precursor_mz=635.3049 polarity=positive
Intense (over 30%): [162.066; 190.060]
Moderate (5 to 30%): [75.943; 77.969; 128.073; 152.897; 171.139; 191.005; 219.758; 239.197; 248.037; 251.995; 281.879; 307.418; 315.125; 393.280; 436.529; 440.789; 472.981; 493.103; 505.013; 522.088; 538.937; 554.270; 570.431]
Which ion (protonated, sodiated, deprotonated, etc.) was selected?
[2M+H]+
MolecularFormula:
C15H19N5O3
Main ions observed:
162.066 C8H8N3O+
RDBE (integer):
9
Connectivity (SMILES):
Cc1c(C)nn(CC(=O)NC(=O)NC2CCCC2)c(=O)c1C#N
MS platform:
Bruker timsTOF Pro 2
Which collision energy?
60 eV
CCS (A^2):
292.0
